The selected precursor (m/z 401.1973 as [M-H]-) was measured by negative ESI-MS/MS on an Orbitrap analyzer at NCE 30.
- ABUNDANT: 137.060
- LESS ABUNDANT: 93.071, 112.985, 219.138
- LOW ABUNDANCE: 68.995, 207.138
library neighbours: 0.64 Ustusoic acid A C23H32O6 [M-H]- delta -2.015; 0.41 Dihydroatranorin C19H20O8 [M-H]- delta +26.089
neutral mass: 402.2042
formula: C23H30O6
fragments: 219.138 C14H19O2-, 137.060 C8H9O2-, 93.071 C7H9-
class: Fatty Acyls / Fatty acid esters
np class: Terpenoids; Sesquiterpenoids; Drimane sesquiterpenoids
groups: carboxylic acid; ester; aldehyde; alcohol
smiles: CC=CC=CC=CC(=O)OC1C=C(C=O)C(O)(C(=O)O)C2(C)CCCC(C)(C)C12
name: Ustusoic acid B
reported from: Aspergillus ustus
